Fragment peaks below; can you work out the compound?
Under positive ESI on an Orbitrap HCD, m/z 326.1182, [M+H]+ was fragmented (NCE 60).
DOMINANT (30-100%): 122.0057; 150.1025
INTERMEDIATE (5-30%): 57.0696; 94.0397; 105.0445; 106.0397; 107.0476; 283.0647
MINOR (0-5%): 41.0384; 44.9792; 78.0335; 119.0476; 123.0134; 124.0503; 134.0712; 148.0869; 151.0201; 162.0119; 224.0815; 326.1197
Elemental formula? C15H15N7S. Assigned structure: c1(-c2cc(CC(C)C)[nH]n2)nnc2sc(-c3ccncc3)nn12.
